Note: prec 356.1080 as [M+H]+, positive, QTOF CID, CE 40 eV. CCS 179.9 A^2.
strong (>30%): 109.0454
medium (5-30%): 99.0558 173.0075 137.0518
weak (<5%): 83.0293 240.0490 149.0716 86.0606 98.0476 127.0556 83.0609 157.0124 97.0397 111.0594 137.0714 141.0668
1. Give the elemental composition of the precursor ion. C15H19FN3O4S+
2. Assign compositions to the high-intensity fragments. 240.0490 C11H11FNO2S+, 173.0075 C7H6FO2S+, 109.0454 C7H6F+, 99.0558 C4H7N2O+, 86.0606 C4H8NO+
3. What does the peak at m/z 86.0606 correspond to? C4H8NO+
4. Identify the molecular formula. C15H18FN3O4S
5. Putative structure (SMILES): c1c(C)cc(F)cc1S(=O)(=O)N1CC(O)C(Oc2cnn(C)c2)C1
